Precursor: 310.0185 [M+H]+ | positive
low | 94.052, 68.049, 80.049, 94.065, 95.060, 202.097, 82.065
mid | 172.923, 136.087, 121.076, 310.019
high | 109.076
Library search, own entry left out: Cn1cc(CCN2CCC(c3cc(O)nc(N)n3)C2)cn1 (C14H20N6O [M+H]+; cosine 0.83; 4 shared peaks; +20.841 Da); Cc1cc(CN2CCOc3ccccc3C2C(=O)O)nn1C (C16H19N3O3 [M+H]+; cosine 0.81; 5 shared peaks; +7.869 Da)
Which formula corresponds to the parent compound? C12H12BrN3O2
What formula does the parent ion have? C12H13BrN3O2+
Annotation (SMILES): Cn1cnc2c1CN(C(=O)c1ccc(Br)o1)CC2
Proposed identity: 5-(5-BROMOFURAN-2-CARBONYL)-3-METHYL-3H,4H,5H,6H,7H-IMIDAZO[4,5-C]PYRIDINE
Instrument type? Orbitrap ID-X
CE: NCE 60%
